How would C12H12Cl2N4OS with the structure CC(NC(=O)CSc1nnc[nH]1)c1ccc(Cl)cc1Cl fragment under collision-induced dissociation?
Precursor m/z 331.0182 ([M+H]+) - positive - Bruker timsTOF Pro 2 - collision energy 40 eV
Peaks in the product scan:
(101.0393 0.076) (102.0469 0.172) (114.0127 0.392) (137.0158 0.596)
(142.0075 0.159) (172.9925 1.000)
